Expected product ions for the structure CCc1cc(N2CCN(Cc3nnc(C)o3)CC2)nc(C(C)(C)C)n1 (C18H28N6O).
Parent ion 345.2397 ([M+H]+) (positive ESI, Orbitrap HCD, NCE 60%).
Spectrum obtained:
(82.0647,13.9) <C5H8N+>
(166.0974,8.1) <C8H12N3O+>
(180.1494,22.6) <C10H18N3+>
(191.1414,11.1) <C11H17N3+>
(192.1493,14.7) <C11H18N3+>
(206.1652,100.0) <C12H20N3+>
(232.1811,23.3) <C14H22N3+>
(261.2078,24.2) <C15H25N4+>
